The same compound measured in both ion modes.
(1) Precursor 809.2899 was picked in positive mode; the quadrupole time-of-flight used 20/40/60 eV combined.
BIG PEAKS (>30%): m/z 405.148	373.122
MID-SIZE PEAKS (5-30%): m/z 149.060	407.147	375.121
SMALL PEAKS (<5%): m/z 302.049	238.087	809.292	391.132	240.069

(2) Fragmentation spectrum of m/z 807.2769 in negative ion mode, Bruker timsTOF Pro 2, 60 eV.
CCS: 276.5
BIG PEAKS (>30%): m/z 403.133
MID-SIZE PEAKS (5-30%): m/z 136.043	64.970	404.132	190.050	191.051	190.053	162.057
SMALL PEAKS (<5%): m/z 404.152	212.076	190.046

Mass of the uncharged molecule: 404.1413 from 809.2899 as [2M+H]+, 404.1421 from 807.2769 as [2M-H]-.
1. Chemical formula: C20H24N2O5S
2. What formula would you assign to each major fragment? from the [2M-H]- precursor, 403.133 C20H23N2O5S-, 191.051 C14H7O-, 162.057 C9H8NO2-, 136.043 C4H10NO2S-, 64.970 HO2S-
3. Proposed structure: CCN(CC)S(=O)(=O)c1cccc(C(=O)NCc2ccc(C(=O)OC)cc2)c1
